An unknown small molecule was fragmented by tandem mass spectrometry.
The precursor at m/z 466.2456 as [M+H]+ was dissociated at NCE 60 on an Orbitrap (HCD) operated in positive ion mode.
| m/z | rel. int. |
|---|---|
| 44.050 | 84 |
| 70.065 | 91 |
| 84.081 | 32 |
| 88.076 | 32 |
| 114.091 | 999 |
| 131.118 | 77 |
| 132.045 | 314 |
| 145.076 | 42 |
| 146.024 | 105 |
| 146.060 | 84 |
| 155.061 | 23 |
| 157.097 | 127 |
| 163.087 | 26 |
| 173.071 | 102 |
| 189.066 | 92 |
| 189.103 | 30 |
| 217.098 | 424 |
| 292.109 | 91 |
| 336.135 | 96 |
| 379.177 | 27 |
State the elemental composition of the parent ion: C25H32N5O4+
Base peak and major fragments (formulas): 217.098 C12H13N2O2+; 132.045 C8H6NO+; 114.091 C6H12NO+
Identify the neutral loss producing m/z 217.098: C13H19N3O2
Elemental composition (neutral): C25H31N5O4
Structural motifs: ketone, tertiary amine, aniline nitrogen, urea, benzene ring, pyridine, morpholine
What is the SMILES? O=C(NCCN1CCOCC1)Nc1ccc(C(=O)C=Cc2cccc(N3CCOCC3)n2)cc1
